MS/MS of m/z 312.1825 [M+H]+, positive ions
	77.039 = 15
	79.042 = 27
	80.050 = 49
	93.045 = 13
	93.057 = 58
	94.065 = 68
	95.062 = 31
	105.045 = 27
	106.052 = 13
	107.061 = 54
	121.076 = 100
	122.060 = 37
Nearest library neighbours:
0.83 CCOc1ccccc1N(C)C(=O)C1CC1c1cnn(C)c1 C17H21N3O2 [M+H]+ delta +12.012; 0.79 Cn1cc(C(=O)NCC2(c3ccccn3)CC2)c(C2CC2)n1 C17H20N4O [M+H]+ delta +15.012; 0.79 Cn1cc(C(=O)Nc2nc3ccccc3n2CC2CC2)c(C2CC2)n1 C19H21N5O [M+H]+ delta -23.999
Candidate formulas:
C17H21N5O (+2.0 ppm), C16H26ClN3O (-3.9 ppm), C13H29NO5S (-4.6 ppm), C16H25NO5 (+6.3 ppm), C14H31ClNO2P (-9.2 ppm); 21 CHNOPSFCl formulas within 10 ppm
Determine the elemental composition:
C17H21N5O
Formula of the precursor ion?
C17H22N5O+
Chemical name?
1-[2-(1-methyl-1H-pyrazol-4-yl)cyclopropanecarbonyl]-4-(pyridin-4-yl)piperazine
What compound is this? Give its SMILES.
C1(C(=O)N2CCN(c3ccncc3)CC2)CC1c1cnn(C)c1
Instrument:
Bruker timsTOF Pro 2
CE:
60 eV
Collision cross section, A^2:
180.8
